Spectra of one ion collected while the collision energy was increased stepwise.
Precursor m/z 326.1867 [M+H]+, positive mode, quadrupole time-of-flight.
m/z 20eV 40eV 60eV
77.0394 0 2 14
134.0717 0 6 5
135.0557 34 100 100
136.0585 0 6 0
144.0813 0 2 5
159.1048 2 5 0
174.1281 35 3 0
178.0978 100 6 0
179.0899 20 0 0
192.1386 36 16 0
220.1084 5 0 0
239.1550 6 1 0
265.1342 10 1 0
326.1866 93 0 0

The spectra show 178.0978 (C9H12N3O+) as the strongest signal at low energy, with 135.0557 (C7H7N2O+) taking its place at high energy.
1. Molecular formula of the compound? C19H23N3O2
2. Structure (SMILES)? Cc1ccc(C2CN(C(=O)c3n[nH]c4c3CCC4)CCO2)c(C)c1
